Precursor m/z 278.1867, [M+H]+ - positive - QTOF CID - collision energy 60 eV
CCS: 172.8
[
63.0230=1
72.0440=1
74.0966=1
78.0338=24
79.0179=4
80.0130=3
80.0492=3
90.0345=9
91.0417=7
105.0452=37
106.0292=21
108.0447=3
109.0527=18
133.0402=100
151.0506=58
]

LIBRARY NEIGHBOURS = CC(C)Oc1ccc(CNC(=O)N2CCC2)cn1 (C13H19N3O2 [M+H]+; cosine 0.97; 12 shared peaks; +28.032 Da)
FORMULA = C15H23N3O2
FRAGMENTS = 151.0506 C7H7N2O2+; 133.0402 C7H5N2O+; 106.0292 C6H4NO+; 105.0452 C6H5N2+; 78.0338 C5H4N+
GROUPS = urea, pyridine
SMILES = CCN(CC)C(=O)NCc1ccc(OCC2CC2)nc1
